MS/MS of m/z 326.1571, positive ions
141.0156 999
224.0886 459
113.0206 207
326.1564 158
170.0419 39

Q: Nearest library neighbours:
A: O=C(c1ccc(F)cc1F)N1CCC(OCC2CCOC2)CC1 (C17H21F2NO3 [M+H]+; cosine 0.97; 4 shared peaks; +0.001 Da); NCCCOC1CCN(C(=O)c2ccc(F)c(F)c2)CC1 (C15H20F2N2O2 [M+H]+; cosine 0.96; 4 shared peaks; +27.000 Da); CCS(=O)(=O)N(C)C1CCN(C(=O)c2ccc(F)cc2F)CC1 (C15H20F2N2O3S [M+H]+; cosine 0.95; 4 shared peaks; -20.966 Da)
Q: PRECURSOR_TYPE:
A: [M+H]+
Q: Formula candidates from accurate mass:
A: C20H23NOS (-0.7 ppm), C17H21F2NO3 (+2.7 ppm), C9H20FN7O5 (-3.6 ppm), C12H21F6NO2 (+6.7 ppm); 32 CHNOPSFCl formulas within 10 ppm
Q: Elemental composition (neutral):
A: C17H21F2NO3
Q: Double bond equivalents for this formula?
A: 7
Q: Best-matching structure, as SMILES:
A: O=C(c1cccc(F)c1F)N1CCC(OCC2CCOC2)CC1
Q: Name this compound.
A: 1-(2,3-difluorobenzoyl)-4-[(oxolan-3-yl)methoxy]piperidine
Q: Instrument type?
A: Bruker timsTOF Pro 2
Q: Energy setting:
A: 20/40/60 eV combined
Q: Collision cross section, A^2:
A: 166.7
